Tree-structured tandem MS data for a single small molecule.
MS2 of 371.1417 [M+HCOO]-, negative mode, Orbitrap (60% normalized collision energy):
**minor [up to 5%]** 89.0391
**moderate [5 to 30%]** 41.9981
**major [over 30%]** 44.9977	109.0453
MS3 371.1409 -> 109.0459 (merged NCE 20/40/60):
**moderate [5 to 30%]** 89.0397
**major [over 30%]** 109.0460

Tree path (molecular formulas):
C20H20FN2O4- -(C13H14N2O4)-> C7H6F-
Best-fit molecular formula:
C19H19FN2O2
Molecular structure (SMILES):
N(C(=O)Cc1cccc(F)c1)C1CCC(=O)NC1c1ccccc1
Compound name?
rac-2-(3-fluorophenyl)-N-[(2R,3S)-6-oxo-2-phenylpiperidin-3-yl]acetamide
